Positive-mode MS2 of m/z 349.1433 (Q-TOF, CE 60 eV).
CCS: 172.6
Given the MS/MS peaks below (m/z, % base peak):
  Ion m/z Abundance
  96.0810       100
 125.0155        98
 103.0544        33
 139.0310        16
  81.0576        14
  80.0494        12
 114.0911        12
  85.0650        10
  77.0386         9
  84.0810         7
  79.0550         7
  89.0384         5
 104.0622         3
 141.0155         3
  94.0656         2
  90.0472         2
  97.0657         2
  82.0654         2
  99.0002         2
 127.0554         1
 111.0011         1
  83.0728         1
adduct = [M+H]+
candidate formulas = C17H21ClN4O2 (+2.1 ppm), C13H14F2N10 (-3.1 ppm), C11H22F2N2O8 (+4.6 ppm); 83 CHNOPSFCl formulas within 10 ppm
formula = C17H21ClN4O2
fragments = 139.0310 C8H8Cl+, 125.0155 C7H6Cl+, 103.0544 C8H7+, 96.0810 C6H10N+, 81.0576 C5H7N+
diagnostic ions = 125.0155 = chlorobenzyl, 84.0810 = tetrahydropyridinium (piperidine type), 77.0386 = phenyl
rdbe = 9
smiles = O=C(CCc1ccc(Cl)cc1)N1CCCC(O)(Cn2ccnn2)C1
name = 3-(4-chlorophenyl)-1-{3-hydroxy-3-[(1H-1,2,3-triazol-1-yl)methyl]piperidin-1-yl}propan-1-one
